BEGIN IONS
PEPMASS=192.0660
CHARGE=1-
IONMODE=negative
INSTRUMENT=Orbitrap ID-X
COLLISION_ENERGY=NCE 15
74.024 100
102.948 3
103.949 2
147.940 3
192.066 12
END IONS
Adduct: [M-H]-
Formula: C10H11NO3
Fragments: 74.024 C2H4NO2-
Diagnostic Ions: 74.024 = glycinate
Class: Carboxylic acids and derivatives / Amino acids, peptides, and analogues
Smiles: O=C(O)CNC(=O)Cc1ccccc1
Name: Phenaceturic acid
